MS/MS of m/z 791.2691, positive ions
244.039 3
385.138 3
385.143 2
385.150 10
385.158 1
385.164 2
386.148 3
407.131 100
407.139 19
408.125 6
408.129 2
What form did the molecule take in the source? [2M+Na]+. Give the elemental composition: C17H19F3N4O3. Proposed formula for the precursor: C34H38F6N8NaO6+. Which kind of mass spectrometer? Bruker timsTOF Pro 2. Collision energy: 40 eV. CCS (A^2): 269.7.
